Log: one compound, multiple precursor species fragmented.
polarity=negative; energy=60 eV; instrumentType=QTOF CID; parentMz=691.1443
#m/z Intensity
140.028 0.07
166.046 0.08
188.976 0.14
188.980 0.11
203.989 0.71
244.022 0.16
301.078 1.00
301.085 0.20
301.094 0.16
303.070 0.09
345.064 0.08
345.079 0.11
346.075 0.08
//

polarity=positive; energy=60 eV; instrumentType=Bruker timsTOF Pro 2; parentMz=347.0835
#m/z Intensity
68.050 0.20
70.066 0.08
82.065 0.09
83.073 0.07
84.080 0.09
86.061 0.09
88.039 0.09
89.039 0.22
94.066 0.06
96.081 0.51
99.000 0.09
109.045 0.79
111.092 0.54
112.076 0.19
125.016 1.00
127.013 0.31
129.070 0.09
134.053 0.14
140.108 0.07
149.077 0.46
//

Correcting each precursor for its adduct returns 346.0758 from 691.1443 as [2M-H]-, 346.0762 from 347.0835 as [M+H]+.
Q: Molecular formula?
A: C14H19ClN2O4S
Q: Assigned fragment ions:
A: from the [M+H]+ precursor, 149.077 C5H13N2OS+; 125.016 C7H6Cl+; 111.092 C6H11N2+; 96.081 C6H10N+; 89.039 C7H5+
Q: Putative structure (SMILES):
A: Cc1cc(S(=O)(=O)NC2CCN(CC(=O)O)CC2)ccc1Cl
